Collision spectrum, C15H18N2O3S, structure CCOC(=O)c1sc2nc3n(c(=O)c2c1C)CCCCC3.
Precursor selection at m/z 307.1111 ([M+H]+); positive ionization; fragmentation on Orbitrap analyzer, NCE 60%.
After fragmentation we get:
55.054 10
69.070 9
96.081 22
184.006 31
196.006 10
224.025 17
237.033 34
279.080 100
